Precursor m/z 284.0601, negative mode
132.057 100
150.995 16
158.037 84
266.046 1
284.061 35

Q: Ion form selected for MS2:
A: [M-H]-
Q: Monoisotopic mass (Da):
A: 285.0669
Q: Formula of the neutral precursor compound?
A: C15H12ClN3O
Q: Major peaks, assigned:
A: 158.037 C8H4N3O-, 150.995 C8H4ClO-, 132.057 C7H6N3-
Q: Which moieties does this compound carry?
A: amide; benzene ring; imidazole; aryl chloride
Q: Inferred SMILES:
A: O=C(Cc1ccc(Cl)cc1)Nc1nc2ccccc2[nH]1
Q: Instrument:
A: Bruker timsTOF Pro 2
Q: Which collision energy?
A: 20/40/60 eV combined
Q: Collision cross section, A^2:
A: 169.2
